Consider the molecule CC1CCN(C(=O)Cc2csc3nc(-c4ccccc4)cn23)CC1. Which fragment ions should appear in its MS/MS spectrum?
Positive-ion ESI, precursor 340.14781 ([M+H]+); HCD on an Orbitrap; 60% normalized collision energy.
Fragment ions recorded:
>30% at m/z 241.04279 [C13H9N2OS+].
5-30% at m/z 117.05709 136.11189 169.07591 175.03232 213.04805 [C12H9N2S+] 214.05582 [C12H10N2S+].
<5% at m/z 55.05411 [C4H7+].
